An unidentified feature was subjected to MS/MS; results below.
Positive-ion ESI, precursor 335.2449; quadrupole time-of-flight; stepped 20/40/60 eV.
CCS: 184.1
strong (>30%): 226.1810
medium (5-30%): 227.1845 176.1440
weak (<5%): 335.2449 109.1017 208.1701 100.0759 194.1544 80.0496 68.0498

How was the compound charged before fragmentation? [M+H]+. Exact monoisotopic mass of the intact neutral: 334.2369. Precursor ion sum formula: C18H31N4O2+. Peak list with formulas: 226.1810 C13H24NO2+, 208.1701 C13H22NO+, 176.1440 C12H18N+, 109.1017 C8H13+, 100.0759 C5H10NO+. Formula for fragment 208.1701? C13H22NO+. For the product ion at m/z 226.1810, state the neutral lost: C5H7N3. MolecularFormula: C18H30N4O2. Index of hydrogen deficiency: 6. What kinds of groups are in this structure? alcohol; methoxy; tertiary amine; pyrrolidine. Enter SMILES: C1C(OC)CN(CC2(O)CCC(C)CC2)C1c1nnc2n1CCC2.
